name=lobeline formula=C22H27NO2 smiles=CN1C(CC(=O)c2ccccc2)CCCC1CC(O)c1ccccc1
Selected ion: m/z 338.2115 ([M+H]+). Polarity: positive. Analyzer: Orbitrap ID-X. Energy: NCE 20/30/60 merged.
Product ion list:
68.0493 2
70.0649 5
79.0540 3
91.0540 5
94.0650 4
95.0489 2
96.0806 100
98.0963 23
105.0334 24
109.0885 3
143.0855 3
200.1436 10
216.1386 34
218.1541 26
320.2011 5
338.2113 49
